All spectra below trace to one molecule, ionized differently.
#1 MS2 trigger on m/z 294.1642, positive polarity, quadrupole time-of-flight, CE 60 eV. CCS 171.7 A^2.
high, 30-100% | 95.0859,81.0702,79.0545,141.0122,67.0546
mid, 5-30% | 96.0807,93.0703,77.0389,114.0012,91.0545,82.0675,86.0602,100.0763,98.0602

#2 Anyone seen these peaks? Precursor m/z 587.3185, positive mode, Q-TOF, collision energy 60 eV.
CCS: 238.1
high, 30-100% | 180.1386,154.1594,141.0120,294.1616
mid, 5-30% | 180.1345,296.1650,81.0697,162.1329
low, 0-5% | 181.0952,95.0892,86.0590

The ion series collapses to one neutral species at 293.1569 from 294.1642 as [M+H]+; 293.1556 from 587.3185 as [2M+H]+.
Q: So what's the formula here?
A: C15H23N3OS
Q: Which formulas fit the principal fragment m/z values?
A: from the [M+H]+ precursor, 141.0122 C5H5N2OS+, 95.0859 C7H11+, 81.0702 C6H9+, 79.0545 C6H7+, 67.0546 C5H7+
Q: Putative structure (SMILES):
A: Cc1csc(NC(=O)N2CCCC3(CCCCC3)C2)n1
Q: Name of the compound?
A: N-(4-methyl-1,3-thiazol-2-yl)-2-azaspiro[5.5]undecane-2-carboxamide
